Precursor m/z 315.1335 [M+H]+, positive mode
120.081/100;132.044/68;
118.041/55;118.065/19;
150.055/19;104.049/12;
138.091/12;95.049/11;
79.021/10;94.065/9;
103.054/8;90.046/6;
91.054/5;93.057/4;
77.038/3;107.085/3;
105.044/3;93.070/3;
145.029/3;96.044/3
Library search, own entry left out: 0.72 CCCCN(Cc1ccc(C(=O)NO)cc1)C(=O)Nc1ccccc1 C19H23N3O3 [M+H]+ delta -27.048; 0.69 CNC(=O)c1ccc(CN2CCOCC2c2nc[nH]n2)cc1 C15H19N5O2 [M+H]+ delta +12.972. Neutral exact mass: 314.1267. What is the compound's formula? C17H18N2O4. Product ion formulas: 132.044 C8H6NO+; 120.081 C8H10N+; 118.041 C8H6O+. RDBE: 10. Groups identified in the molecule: amide, alcohol, benzene ring. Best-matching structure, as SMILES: C(O)CN(C(=O)Cc1ccc(C(=O)NO)cc1)c1ccccc1. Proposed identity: HPOB. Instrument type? Orbitrap ID-X. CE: NCE 60%.
